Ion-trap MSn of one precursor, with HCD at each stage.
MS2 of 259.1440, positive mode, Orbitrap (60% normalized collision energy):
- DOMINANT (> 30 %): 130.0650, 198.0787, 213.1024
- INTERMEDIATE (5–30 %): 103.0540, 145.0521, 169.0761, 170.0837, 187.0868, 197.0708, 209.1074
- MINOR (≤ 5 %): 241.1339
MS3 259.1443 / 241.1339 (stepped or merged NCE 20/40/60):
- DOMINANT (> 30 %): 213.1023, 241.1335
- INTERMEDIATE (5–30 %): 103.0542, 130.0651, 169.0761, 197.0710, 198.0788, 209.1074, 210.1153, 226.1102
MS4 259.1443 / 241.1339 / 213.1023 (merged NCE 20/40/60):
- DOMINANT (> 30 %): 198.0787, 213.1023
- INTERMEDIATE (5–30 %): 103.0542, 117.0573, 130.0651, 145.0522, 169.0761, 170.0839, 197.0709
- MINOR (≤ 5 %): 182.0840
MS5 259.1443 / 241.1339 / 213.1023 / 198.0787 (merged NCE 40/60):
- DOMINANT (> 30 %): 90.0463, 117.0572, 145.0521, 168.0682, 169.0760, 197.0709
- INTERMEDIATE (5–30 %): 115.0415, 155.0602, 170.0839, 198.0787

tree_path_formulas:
C15H19N2O2+, minus H2O gives C15H17N2O+, minus C2H4 gives C13H13N2O+, minus CH3 gives C12H10N2O+
- Adduct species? [M+H]+
- Provide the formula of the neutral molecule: C15H18N2O2
- Putative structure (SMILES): COc1cccc2c(N3CCCC(O)C3)nccc12
